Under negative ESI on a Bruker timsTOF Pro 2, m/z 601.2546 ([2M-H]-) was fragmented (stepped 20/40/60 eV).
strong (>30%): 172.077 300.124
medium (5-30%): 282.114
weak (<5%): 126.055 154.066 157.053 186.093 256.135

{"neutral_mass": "301.1314", "formula": "C17H19NO4", "groups": "carboxylic acid, amide, benzene ring, furan", "smiles": "CC(C)(CC(=O)NC(c1ccccc1)c1ccco1)C(=O)O"}
